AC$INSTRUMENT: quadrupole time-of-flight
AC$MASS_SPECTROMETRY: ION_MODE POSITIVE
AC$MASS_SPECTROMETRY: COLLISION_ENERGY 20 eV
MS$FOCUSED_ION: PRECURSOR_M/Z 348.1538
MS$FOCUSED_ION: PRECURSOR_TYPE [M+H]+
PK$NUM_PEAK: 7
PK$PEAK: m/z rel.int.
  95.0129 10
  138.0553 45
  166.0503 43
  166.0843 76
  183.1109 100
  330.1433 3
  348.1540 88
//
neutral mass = 347.1457
formula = C15H20F3N3O3
rdbe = 6
smiles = CC(NC(=O)c1ccoc1)C(=O)NC1CCCN(CC(F)(F)F)C1
name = 2-[(furan-3-yl)formamido]-N-[1-(2,2,2-trifluoroethyl)piperidin-3-yl]propanamide
